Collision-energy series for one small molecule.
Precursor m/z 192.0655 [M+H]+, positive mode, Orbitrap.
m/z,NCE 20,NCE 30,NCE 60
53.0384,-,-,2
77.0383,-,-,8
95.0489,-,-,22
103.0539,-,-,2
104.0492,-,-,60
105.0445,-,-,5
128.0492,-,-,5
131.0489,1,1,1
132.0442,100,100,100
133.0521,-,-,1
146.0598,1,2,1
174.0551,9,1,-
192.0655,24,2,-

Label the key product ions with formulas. 132.0442 C8H6NO+, 104.0492 C7H6N+
Proposed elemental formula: C10H9NO3
Compound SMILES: O=C(O)CC1NC(=O)c2ccccc21
